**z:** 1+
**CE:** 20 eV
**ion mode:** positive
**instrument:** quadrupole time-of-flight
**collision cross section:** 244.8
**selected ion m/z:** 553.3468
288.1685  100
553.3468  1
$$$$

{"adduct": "[2M+Na]+", "neutral_mass": "265.1790", "formula": "C14H23N3O2", "rdbe": "5"}
